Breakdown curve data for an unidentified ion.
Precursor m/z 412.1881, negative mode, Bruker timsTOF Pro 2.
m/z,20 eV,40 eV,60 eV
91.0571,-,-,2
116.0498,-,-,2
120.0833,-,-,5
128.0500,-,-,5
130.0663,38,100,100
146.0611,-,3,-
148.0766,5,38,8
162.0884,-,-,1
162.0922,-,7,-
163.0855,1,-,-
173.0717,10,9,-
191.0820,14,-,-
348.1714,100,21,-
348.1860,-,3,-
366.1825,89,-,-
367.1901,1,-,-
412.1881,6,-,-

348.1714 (C21H22N3O2-) rules the low-energy spectrum, and 130.0663 (C9H8N-) rules the high-energy one.
1. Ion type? [M+HCOO]-
2. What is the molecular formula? C21H25N3O3
3. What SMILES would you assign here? CN(C)C(=O)c1cccc(CCNC(=O)NC2c3ccccc3CC2O)c1
